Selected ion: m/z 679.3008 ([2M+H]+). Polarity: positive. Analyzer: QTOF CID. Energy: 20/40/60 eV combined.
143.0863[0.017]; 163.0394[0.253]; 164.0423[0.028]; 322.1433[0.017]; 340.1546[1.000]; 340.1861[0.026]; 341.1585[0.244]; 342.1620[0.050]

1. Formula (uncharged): C20H21NO4
2. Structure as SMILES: O=C(c1ccc2c(c1)OCCO2)N1CC(O)C(Cc2ccccc2)C1
